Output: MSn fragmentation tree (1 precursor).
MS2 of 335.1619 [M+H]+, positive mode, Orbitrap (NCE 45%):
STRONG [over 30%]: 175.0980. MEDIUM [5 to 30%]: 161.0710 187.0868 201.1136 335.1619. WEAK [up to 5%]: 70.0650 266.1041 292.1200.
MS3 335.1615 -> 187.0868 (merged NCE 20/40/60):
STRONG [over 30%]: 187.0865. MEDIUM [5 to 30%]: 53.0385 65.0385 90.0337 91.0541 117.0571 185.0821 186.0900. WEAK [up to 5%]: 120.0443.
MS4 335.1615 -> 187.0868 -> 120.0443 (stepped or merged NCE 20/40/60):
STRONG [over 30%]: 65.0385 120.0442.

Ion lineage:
C18H19N6O+ -(C7H8N4)-> C11H11N2O+ -(C4H5N)-> C7H6NO+
Question: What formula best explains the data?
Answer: C18H18N6O
Question: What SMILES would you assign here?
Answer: Cn1c(N2CCN(c3nc4ccccc4o3)CC2)nc2cccnc21
